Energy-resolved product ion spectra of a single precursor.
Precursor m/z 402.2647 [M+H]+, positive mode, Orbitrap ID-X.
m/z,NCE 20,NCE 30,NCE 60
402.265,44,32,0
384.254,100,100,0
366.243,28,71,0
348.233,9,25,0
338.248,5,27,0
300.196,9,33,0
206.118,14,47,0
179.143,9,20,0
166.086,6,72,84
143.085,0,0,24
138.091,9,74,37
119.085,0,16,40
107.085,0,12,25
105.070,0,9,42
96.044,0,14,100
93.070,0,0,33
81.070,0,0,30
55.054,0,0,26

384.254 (C24H34NO3+) rules the low-energy spectrum, and 96.044 (C5H6NO+) rules the high-energy one.
{"fragments": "384.254 C24H34NO3+, 366.243 C24H32NO2+, 348.233 C24H30NO+, 338.248 C23H32NO+, 300.196 C19H26NO2+, 206.118 C12H16NO2+, 179.143 C12H19O+, 107.085 C8H11+", "formula": "C24H35NO4", "smiles": "CC1=CC2C=C(C)C(C)C3C(CC(C)C)NC(=O)C23C(=O)C=CC(O)C(O)CC1", "name": "Aspochalasin D", "reported_from": "Aspergillus microcysticus, Aspergillus flavipes, Aspergillus neoniveus"}
